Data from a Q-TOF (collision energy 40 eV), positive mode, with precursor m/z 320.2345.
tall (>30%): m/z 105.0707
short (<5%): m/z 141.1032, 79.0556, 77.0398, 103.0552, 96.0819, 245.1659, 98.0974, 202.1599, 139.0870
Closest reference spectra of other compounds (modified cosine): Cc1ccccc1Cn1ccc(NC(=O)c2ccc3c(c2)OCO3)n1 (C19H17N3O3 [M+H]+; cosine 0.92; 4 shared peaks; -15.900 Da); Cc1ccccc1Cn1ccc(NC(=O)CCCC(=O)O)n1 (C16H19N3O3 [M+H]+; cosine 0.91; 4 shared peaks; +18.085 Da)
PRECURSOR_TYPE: [M+H]+
What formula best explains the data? C18H29N3O2
rdbe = 6
Tentative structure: Cc1ccc(CN2CCC(CNC(=O)NCC(C)O)CC2)cc1
